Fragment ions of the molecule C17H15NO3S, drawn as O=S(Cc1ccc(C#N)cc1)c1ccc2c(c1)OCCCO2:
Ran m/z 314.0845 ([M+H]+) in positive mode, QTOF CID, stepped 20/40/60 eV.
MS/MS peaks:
89.0392[11]
109.0287[5]
116.0499[34]
121.0288[31]
122.0363[15]
138.9853[4]
150.0680[48]
153.0008[6]
181.0322[28]
198.0350[100]
265.1102[14]
314.0851[4]
Collision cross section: 176.3
